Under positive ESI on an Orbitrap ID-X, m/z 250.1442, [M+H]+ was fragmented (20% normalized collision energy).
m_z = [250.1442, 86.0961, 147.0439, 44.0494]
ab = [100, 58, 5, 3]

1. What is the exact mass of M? 249.1365
2. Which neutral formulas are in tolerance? C7H19N7OS (-1.0 ppm), C14H19NO3 (+1.7 ppm), C12H21F2NS (+2.6 ppm), C11H20FNO4 (-2.9 ppm)
3. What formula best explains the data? C14H19NO3
4. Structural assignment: N1(CCC)CCOC2c3cc(O)ccc3OCC21
